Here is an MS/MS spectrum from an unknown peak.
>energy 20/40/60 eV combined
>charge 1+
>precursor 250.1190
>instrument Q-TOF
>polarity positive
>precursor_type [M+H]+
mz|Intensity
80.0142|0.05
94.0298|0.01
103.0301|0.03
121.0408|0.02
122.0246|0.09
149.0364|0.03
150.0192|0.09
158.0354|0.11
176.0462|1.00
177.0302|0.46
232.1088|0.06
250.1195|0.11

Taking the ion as [M+H]+, the neutral mass is 250.1190 - 1.0073 = 249.1117 Da.
Considering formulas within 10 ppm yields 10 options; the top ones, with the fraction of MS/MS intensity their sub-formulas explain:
C12H15N3O3 +1.5 ppm, 95%
C10H17F2N3S +2.4 ppm, 28%
C7H16ClN7O +5.0 ppm, 89%
C7H15F4N3O2 +6.8 ppm, 83%
Fragment-based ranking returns C12H15N3O3; error = +1.5 ppm, RDBE = 7.
Breaking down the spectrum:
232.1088 C12H14N3O2+, loss of water (H2O)
177.0302 C8H5N2O3+, loss of C4H11N
176.0462 C8H6N3O2+, loss of C4H10O
158.0354 C8H4N3O+, loss of C4H12O2
Product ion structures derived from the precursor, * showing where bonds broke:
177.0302 *C(=O)c1c(C)oc2nc[nH]c(=O)c12
All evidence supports C12H15N3O3 with the connectivity c1(=O)[nH]cnc2oc(C)c(C(=O)NCC(C)C)c12.
